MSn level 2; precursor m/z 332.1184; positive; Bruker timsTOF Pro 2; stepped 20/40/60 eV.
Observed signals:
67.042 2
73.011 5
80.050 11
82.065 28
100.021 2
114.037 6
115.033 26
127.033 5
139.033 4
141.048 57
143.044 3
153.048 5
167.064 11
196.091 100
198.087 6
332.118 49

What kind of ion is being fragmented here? [M+H]+. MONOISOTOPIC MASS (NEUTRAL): 331.1103. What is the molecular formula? C15H17N5O2S. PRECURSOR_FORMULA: C15H18N5O2S+. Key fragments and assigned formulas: 196.091 C9H14N3S+, 141.048 C6H9N2S+, 82.065 C5H8N+. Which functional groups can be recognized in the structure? tertiary amine, piperazine, furan, thiazole. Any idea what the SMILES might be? Cc1csc(N2CCN(Cc3nc(-c4ccoc4)no3)CC2)n1. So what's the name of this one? 1-{[3-(furan-3-yl)-1,2,4-oxadiazol-5-yl]methyl}-4-(4-methyl-1,3-thiazol-2-yl)piperazine.
